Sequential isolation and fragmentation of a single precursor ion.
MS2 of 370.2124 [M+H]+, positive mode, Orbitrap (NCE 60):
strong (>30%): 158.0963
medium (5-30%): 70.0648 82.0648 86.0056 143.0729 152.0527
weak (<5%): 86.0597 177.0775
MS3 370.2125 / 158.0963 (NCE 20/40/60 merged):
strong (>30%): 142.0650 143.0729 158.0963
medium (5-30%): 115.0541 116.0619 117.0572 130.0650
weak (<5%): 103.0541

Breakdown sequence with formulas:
C21H28N3O3+, minus C10H16N2O3 gives C11H12N+
Chemical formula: C21H27N3O3. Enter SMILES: CCc1cccc2c(CC(=O)N3CCC4(CC3)NC(=O)C(CC)O4)c[nH]c12.
